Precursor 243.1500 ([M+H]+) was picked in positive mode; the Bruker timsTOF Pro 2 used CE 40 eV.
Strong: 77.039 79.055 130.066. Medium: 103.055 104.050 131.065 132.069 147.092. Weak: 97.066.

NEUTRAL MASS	242.1419
FRAGMENTS	147.092 C9H11N2+, 132.069 C8H8N2+, 130.066 C9H8N+, 104.050 C7H6N+, 103.055 C8H7+, 97.066 C6H9O+, 79.055 C6H7+, 77.039 C6H5+
FORMULA	C15H18N2O
GROUPS	alcohol, secondary amine, nitrile, benzene ring
SMILES	CC(NC1C=CC(CO)C1)c1ccc(C#N)cc1
